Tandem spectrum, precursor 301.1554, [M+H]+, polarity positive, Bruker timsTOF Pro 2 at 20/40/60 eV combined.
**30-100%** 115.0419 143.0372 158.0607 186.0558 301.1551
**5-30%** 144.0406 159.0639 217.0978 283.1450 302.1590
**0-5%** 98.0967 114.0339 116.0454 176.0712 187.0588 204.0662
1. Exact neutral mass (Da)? 300.1474
2. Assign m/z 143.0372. C9H5NO+
3. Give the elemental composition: C17H20N2O3
4. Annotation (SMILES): COc1nc(C(=O)N(C)CC2CC(O)C2)cc2ccccc12
